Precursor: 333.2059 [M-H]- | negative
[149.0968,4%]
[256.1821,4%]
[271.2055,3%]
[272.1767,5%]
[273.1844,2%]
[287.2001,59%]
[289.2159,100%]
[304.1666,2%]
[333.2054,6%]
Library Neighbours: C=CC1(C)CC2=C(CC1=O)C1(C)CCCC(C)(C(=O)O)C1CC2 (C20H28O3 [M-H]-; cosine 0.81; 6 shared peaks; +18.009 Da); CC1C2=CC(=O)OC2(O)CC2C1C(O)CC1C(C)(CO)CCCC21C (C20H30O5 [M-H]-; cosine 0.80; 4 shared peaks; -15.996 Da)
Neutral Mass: 334.2144
Candidate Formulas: C13H27FN6O3 (+0.9 ppm), C15H31ClN4O2 (-1.1 ppm), C20H30O4 (-3.7 ppm), C16H26N6O2 (+4.3 ppm); 8 CHNOPSFCl formulas within 5 ppm
Formula: C20H30O4
Rdbe: 6
Class: Organoheterocyclic compounds > Naphthofurans
Smiles: C1(=O)C=C2C(C)C3CCC4C(C)(C)CCC(O)C4(C)C3CC2(O)O1
Instrument: Orbitrap ID-X
Collision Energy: NCE 45
